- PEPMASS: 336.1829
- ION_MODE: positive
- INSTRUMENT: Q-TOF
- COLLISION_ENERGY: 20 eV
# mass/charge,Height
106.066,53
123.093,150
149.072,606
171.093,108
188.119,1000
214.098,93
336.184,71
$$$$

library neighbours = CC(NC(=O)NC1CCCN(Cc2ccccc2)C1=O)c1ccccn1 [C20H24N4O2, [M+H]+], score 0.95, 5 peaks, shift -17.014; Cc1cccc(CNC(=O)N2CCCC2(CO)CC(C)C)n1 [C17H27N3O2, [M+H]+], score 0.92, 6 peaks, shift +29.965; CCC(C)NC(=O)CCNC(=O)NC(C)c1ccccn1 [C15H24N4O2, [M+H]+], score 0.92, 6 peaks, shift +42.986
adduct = [M+H]+
neutral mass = 335.1746
formula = C19H21N5O
smiles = O=C(NCCc1ccccn1)NCCc1ccn(-c2ccccc2)n1
